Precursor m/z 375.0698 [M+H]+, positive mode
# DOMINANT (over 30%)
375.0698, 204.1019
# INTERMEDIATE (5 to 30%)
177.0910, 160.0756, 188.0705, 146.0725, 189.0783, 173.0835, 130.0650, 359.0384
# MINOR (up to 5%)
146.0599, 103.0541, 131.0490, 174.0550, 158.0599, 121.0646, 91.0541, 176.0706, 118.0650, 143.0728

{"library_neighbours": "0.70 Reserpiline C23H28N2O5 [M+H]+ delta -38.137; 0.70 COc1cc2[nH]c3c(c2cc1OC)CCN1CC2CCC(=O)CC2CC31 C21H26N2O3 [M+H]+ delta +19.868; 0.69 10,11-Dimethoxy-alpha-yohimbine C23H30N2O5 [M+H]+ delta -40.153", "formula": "C18H19BrN2O2", "precursor_ion": "C18H20BrN2O2+", "fragments": "204.1019 C12H14NO2+, 188.0705 C11H10NO2+, 177.0910 C11H13O2+, 160.0756 C10H10NO+, 146.0725 C10H10O+", "groups": "methoxy, benzene ring, aryl bromide", "smiles": "COc1cc2c(cc1OC)C(c1ccc(Br)cc1)=NNC(C)C2", "name": "1-(4-Bromophenyl)-7,8-dimethoxy-4-methyl-4,5-dihydro-3H-benzo[d][1,2]diazepine", "instrument": "Orbitrap ID-X, MSn scans merged into one pseudo-MS2", "collision_energy": "stepped or merged NCE 15/20/40/45/60"}
